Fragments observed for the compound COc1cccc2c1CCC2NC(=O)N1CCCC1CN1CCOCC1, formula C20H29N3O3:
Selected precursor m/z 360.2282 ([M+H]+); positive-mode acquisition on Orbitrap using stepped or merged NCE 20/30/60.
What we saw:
(56.049,0.06) = C3H6N+
(84.081,0.88) = C5H10N+
(91.054,0.12) = C7H7+
(119.085,0.02) = C9H11+
(127.086,0.29) = C6H11N2O+
(147.080,0.30) = C10H11O+
(171.149,1.00) = C9H19N2O+
(214.155,0.12) = C10H20N3O2+
(360.228,0.24) = C20H30N3O3+
